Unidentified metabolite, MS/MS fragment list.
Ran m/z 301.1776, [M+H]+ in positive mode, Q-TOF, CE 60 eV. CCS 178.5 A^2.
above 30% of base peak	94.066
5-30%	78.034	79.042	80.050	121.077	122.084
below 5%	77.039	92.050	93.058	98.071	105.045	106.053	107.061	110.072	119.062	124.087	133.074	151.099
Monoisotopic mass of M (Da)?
300.1699
What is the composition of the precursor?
C15H21N6O+
Propose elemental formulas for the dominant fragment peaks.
122.084 C7H10N2+; 121.077 C7H9N2+; 80.050 C5H6N+; 79.042 C5H5N+; 78.034 C5H4N+
State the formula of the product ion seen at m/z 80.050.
C5H6N+
Which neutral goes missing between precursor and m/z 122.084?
C8H11N4O
Formula:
C15H20N6O
What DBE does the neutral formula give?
9
Functional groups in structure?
amide, aniline nitrogen, pyridine
Annotated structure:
CCc1nnc2n1CCN(C(=O)c1ccnc(N(C)C)c1)C2
